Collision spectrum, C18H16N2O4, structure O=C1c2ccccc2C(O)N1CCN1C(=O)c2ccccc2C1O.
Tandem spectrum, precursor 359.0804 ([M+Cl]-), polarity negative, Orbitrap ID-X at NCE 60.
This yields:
44.9976 100
120.0449 56 C7H6NO-
146.0239 50
